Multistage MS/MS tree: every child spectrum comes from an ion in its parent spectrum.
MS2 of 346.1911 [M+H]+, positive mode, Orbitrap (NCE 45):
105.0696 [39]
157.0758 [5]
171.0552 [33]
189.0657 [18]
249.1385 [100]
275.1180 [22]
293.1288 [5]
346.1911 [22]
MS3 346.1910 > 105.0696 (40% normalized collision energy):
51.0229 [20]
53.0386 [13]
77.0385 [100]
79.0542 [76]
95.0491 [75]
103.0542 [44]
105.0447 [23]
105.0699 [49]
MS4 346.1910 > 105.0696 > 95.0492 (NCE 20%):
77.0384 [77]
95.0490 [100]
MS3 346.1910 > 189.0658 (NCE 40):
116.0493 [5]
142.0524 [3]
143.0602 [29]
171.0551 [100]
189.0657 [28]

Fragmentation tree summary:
C22H24N3O+ -(C14H15N3O)-> C8H9+
{"formula": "C22H23N3O", "smiles": "Cc1ccccc1Cn1cc(-c2ccncc2)cc1C(=O)NCC1CC1", "name": "N-(CYCLOPROPYLMETHYL)-1-[(2-METHYLPHENYL)METHYL]-4-(PYRIDIN-4-YL)-1H-PYRROLE-2-CARBOXAMIDE"}
